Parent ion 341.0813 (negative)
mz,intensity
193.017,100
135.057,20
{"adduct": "[M-H]-", "candidate_formulas": "C17H15ClN4O2 (+0.7 ppm), C14H15F5O4 (-1.4 ppm), C15H20ClN2O3P (-4.2 ppm), C15H19O7P (+5.1 ppm), C13H10F4N6O (+9.8 ppm); 105 CHNOPSFCl formulas within 10 ppm", "formula": "C17H15ClN4O2", "groups": "amide, benzene ring, pyridine, aryl chloride", "smiles": "Cc1ccc(C(=O)NCCc2nc(-c3cccc(Cl)c3)no2)cn1", "instrument": "Bruker timsTOF Pro 2", "collision_energy": "20/40 eV combined", "ccs": "190.2"}
